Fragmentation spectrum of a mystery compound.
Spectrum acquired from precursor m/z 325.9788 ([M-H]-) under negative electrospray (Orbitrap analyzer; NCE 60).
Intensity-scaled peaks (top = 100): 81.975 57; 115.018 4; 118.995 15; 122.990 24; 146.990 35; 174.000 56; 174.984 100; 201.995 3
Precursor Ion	C12H8NO6S2-
Formula	C12H9NO6S2
Rdbe	9
Smiles	C1(C(=O)OC)=C(O)c2sc(-c3ccco3)cc2S(=O)(=O)N1
